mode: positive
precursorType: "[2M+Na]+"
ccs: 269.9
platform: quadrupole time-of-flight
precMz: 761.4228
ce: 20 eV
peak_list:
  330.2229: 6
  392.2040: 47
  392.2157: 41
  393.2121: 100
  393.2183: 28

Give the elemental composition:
C20H27N5O2
Molecular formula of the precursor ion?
C40H54N10NaO4+
DBE:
10
